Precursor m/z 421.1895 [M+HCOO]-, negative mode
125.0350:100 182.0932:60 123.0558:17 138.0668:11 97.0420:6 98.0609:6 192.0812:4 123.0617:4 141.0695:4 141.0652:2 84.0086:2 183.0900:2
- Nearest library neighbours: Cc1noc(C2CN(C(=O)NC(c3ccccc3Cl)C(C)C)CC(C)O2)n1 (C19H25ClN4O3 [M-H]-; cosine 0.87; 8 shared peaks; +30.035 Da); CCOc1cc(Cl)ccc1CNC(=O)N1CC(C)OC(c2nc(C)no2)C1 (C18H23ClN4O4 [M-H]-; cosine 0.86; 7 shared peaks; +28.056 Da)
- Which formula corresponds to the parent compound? C19H25FN4O3
- SMILES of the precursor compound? C1C(c2nc(C)no2)OC(C)CN1C(=O)NC(C)Cc1ccc(F)cc1C
- MS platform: Bruker timsTOF Pro 2
- Collision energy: 40 eV
- Collision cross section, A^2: 204.1
